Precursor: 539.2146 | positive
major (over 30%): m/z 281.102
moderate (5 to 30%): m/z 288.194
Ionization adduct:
[2M+Na]+
Exact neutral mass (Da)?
258.1117
Formula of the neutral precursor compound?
C13H14N4O2
Write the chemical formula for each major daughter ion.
281.102 C13H14N4NaO2+
Instrument:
Bruker timsTOF Pro 2
Which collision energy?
stepped 20/40/60 eV
CCS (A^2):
240.7
